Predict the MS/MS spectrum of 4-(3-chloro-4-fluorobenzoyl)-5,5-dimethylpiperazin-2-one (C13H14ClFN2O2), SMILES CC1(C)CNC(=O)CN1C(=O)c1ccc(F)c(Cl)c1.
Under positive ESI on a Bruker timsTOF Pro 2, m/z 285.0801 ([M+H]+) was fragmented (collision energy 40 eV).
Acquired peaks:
72.081 ... 0.098 [C4H10N+]
128.990 ... 0.259 [C6H3ClF+]
156.985 ... 1.000 [C7H3ClFO+]
